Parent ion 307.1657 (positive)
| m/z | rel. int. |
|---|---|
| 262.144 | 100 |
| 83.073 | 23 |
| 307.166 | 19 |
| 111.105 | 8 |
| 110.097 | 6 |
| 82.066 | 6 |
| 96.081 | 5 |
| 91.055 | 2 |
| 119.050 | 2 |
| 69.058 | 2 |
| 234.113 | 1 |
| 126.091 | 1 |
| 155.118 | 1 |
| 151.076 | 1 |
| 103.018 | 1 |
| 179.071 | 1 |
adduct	[M+H]+
neutral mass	306.1580
formula	C16H22N2O4
precursor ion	C16H23N2O4+
name	methyl 4-[2-(2-carbamoylpiperidin-1-yl)ethoxy]benzoate
smiles	COC(=O)c1ccc(OCCN2CCCCC2C(N)=O)cc1
instrument	Bruker timsTOF Pro 2
collision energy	stepped 20/40/60 eV
ccs	178.6
